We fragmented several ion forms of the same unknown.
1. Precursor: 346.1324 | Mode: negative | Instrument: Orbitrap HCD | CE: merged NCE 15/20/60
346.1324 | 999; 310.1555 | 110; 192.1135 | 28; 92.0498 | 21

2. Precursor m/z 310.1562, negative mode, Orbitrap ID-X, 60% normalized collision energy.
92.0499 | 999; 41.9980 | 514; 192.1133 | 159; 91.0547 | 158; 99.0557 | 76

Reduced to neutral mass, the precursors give 311.1630 from 346.1324 as [M+Cl]-; 311.1635 from 310.1562 as [M-H]-.
{"formula": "C18H21N3O2", "fragments": "from the [M-H]- precursor, 192.1133 C10H14N3O-; 92.0499 C6H6N-; 91.0547 C7H7-; 41.9980 CNO-", "smiles": "c1nc(C)ccc1C(=O)NCCCNC(=O)Cc1ccccc1", "name": "6-Methyl-N-(3-phenylacetylamino-propyl)-nicotinamide"}
